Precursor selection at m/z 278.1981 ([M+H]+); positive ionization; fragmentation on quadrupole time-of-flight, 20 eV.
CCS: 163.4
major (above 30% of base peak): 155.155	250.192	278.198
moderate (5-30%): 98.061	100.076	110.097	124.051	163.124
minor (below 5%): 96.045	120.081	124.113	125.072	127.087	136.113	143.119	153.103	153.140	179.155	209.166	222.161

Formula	C14H23N5O
Precursor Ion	C14H24N5O+
Fragments	163.124 C10H15N2+; 155.155 C9H19N2+; 124.051 C5H6N3O+; 100.076 C5H10NO+; 98.061 C5H8NO+
Smiles	C1CCC2CN(C(=O)Cc3cnnn3C)CCC2N1C
